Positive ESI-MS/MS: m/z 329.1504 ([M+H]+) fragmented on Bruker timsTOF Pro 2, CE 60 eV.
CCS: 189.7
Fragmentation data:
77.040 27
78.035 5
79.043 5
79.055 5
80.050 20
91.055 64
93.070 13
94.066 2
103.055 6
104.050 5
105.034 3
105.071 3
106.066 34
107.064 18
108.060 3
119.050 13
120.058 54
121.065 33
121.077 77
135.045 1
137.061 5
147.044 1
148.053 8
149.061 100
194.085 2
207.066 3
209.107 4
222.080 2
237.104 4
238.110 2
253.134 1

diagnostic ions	77.040 = phenyl
formula	C18H20N2O4
rdbe	10
groups	carboxylic acid; amide; benzene ring; pyridine
smiles	O=C(NC(C)c1cccnc1)c1cc(C)c(OCC(=O)O)c(C)c1
